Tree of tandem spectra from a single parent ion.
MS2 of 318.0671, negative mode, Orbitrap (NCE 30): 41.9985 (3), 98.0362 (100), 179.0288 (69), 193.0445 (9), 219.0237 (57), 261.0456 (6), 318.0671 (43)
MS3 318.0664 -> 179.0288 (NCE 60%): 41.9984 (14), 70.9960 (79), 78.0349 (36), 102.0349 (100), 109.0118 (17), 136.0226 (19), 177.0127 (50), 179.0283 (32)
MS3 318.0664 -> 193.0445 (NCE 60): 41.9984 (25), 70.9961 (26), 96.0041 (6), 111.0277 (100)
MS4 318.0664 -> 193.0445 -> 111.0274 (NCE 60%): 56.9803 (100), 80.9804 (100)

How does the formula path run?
C13H12N5O3S- -(C5H5N3O2)-> C8H7N2OS-
C13H12N5O3S- -(C4H3N3O2)-> C9H9N2OS-
How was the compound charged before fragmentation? [M-H]-
What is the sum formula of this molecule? C13H13N5O3S
Compound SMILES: Cc1noc(NC(=O)Cn2cnc3sc(C)c(C)c3c2=O)n1
